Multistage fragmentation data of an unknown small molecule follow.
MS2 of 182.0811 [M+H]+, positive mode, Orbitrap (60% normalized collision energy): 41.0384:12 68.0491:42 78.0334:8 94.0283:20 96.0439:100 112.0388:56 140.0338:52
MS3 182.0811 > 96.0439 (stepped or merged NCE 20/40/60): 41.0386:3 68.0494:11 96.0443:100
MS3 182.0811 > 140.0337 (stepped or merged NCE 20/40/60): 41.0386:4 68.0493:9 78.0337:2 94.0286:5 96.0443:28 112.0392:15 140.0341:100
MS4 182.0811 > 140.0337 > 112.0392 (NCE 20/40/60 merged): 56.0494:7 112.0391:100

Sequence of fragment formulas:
C9H12NO3+ -(C4H6O2)-> C5H6NO+
C9H12NO3+ -(C3H6)-> C6H6NO3+ -(CO)-> C5H6NO2+
Which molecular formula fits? C9H11NO3. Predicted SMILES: CC(C)Oc1cncc(C(=O)O)c1. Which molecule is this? 5-Isopropoxynicotinic acid.
